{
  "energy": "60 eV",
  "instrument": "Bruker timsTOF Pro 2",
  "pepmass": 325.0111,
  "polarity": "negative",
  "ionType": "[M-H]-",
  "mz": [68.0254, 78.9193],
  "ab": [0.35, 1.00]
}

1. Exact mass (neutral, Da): 326.0179
2. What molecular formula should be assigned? C12H12BrFN4O
3. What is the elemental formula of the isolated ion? C12H11BrFN4O-
4. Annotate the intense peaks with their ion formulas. 78.9193 Br-; 68.0254 C2H2N3-
5. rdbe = 8
6. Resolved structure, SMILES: Cc1c(Br)cc(F)cc1C(=O)NCCn1ccnn1
